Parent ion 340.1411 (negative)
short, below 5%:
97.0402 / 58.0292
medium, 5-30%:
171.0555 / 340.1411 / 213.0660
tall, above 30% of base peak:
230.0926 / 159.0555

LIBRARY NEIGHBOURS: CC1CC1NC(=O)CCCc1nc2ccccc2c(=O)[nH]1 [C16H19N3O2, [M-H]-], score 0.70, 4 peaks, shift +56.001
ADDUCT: [M-H]-
CANDIDATE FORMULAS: C17H27NO2S2 (+0.2 ppm), C17H19N5O3 (-1.2 ppm), C12H20ClN9O (+1.3 ppm), C14H25F2NO4S (+3.3 ppm); 22 CHNOPSFCl formulas within 5 ppm
FORMULA: C17H19N5O3
GROUPS: amide, benzene ring, pyrimidine
SMILES: Cc1noc(CCNC(=O)CCCc2nc(=O)c3ccccc3[nH]2)n1
INSTRUMENT: Orbitrap ID-X
COLLISION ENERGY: merged NCE 20/30/60
